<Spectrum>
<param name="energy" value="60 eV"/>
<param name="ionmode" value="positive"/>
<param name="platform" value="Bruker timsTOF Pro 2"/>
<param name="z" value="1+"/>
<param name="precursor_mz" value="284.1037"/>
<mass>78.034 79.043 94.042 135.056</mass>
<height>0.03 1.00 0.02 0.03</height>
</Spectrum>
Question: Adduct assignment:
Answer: [M+H]+
Question: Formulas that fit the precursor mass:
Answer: C9H19Cl2N5O (-0.9 ppm), C15H13N3O3 (+2.6 ppm), C12H17ClF3NO (+4.8 ppm); 29 CHNOPSFCl formulas within 10 ppm
Question: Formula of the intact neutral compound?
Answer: C15H13N3O3
Question: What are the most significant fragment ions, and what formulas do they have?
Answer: 79.043 C5H5N+, 78.034 C5H4N+
Question: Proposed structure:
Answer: COc1ccc(-c2noc(-c3ccncc3)n2)cc1OC
